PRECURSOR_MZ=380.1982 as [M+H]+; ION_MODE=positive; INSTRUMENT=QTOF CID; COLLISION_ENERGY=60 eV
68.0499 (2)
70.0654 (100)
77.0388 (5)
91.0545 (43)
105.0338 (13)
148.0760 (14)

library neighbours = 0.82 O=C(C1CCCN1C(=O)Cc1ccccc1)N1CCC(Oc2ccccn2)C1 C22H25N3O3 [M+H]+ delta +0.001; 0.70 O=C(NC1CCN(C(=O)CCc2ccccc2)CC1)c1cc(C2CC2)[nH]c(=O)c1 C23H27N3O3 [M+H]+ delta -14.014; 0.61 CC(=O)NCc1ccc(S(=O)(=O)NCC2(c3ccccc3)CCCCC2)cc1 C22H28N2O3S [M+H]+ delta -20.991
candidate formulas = C22H25N3O3 (+3.5 ppm), C12H29N9OS2 (-7.2 ppm), C19H27ClFN5 (-7.9 ppm), C14H24F3N7O2 (-9.1 ppm); 57 CHNOPSFCl formulas within 10 ppm
formula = C22H25N3O3
fragments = 148.0760 C9H10NO+; 91.0545 C7H7+; 70.0654 C4H8N+
rdbe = 12
name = N-(2-{[1-(2-phenylacetyl)pyrrolidin-2-yl]formamido}ethyl)benzamide
smiles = O=C(NCCNC(=O)C1CCCN1C(=O)Cc1ccccc1)c1ccccc1
